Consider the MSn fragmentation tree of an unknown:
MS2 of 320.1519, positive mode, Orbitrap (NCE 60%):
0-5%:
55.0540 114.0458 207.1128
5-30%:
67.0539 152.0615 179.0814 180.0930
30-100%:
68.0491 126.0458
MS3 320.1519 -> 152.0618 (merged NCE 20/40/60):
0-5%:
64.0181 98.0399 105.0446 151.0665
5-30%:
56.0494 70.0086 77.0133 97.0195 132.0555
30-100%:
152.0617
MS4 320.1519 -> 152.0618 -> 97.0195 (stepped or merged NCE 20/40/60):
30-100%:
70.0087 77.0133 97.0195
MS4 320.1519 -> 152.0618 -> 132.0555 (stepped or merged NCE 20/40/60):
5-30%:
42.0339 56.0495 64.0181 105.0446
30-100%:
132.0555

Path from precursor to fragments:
C15H19FN5O2+ -(C8H12N2O2)-> C7H7FN3+ -(C3H5N)-> C4H2FN2+
C15H19FN5O2+ -(C8H12N2O2)-> C7H7FN3+ -(FH)-> C7H6N3+
Question: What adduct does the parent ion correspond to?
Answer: [M+H]+
Question: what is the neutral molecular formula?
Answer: C15H18FN5O2
Question: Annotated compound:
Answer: 3-cyclopropyl-1-[1-(5-fluoropyrimidin-4-yl)piperidin-4-yl]imidazolidine-2,4-dione
Question: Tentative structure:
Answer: O=C1CN(C2CCN(c3ncncc3F)CC2)C(=O)N1C1CC1
